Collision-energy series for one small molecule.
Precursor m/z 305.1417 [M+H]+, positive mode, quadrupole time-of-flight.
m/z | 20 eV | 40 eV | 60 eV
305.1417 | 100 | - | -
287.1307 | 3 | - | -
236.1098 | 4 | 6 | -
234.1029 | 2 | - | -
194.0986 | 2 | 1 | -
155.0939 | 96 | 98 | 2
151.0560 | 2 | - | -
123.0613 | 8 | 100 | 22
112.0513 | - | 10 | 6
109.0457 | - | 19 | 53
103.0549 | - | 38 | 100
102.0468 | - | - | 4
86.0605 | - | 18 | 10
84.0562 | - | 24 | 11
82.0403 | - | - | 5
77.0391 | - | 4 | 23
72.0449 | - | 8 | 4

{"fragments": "123.0613 C8H8F+; 109.0457 C7H6F+; 86.0605 C4H8NO+; 84.0562 C3H6N3+; 77.0391 C6H5+", "formula": "C15H17FN4O2", "name": "3-(2-fluorophenyl)-1-[2-(1H-1,2,4-triazol-3-yl)morpholin-4-yl]propan-1-one", "smiles": "c1(CCC(=O)N2CCOC(c3nc[nH]n3)C2)ccccc1F"}
